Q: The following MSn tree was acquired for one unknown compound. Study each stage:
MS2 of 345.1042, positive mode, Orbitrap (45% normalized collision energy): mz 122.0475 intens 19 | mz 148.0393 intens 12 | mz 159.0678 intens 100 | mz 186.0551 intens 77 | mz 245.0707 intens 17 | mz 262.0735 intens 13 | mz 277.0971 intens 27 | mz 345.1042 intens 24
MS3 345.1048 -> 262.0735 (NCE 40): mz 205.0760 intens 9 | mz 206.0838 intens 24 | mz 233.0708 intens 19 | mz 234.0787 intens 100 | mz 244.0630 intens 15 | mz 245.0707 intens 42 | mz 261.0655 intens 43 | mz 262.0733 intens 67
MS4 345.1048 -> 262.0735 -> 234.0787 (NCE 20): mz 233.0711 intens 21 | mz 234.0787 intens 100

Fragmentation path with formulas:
C18H15F2N2O3+ -(C2H5F2O)-> C16H10N2O2+ -(CO)-> C15H10N2O+
The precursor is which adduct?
[M+H]+
Which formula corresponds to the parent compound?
C18H14F2N2O3
Structure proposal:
COc1ccc2nccc(C(=O)Nc3cccc(OC(F)F)c3)c2c1
